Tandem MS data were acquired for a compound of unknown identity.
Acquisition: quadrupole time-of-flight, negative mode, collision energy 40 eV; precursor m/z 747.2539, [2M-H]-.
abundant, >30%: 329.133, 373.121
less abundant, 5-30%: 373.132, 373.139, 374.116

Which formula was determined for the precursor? C38H43N4O8S2-. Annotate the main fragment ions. 329.133 C18H21N2O2S-. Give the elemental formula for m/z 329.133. C18H21N2O2S-. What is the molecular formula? C19H22N2O4S. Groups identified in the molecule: carboxylic acid, tertiary amine, sulfonamide, benzene ring. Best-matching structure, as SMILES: CC(CNS(=O)(=O)c1ccc(C(=O)O)cc1)N1CCc2ccccc2C1. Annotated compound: 4-{[2-(1,2,3,4-tetrahydroisoquinolin-2-yl)propyl]sulfamoyl}benzoic acid.
